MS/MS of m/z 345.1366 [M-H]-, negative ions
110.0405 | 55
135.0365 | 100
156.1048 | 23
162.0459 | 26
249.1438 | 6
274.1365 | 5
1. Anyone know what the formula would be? C17H19FN4O3
2. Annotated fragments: 162.0459 C8H5FN3-; 156.1048 C8H14NO2-
3. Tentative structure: O=C(O)CCC1CCCCN1C(=O)c1cnn(-c2ccc(F)cc2)n1
4. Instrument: Bruker timsTOF Pro 2
5. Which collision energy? 40 eV
6. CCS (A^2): 190.2
